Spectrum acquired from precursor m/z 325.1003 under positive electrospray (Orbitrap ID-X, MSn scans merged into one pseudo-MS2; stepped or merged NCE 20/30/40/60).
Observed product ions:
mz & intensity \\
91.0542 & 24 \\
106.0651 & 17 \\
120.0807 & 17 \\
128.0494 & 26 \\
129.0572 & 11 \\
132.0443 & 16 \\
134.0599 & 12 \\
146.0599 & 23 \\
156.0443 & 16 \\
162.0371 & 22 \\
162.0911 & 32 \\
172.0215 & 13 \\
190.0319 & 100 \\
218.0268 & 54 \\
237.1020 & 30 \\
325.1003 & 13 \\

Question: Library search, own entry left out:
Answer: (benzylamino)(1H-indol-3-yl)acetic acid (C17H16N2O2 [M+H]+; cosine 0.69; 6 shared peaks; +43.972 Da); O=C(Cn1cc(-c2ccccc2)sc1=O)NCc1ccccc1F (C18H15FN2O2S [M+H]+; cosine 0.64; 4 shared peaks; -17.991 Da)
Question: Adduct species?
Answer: [M+H]+
Question: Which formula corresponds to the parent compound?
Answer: C18H16N2O2S
Question: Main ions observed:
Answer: 237.1020 C15H13N2O+, 218.0268 C11H8NO2S+, 190.0319 C10H8NOS+, 162.0911 C10H12NO+, 162.0371 C9H8NS+, 146.0599 C9H8NO+, 128.0494 C9H6N+, 91.0542 C7H7+
Question: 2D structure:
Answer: Cc1ccc(N2C(=O)CCSC23C(=O)Nc2ccccc23)cc1
